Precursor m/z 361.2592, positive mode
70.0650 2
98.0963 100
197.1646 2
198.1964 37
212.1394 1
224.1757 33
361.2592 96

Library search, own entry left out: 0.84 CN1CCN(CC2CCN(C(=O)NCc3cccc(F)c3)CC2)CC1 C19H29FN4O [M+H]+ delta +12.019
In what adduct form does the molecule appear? [M+H]+
Elemental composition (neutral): C20H32N4O2
2D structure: COCc1cccc(NC(=O)NC2CCN(C3CCN(C)CC3)CC2)c1
Instrument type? Orbitrap ID-X
Which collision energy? NCE 20
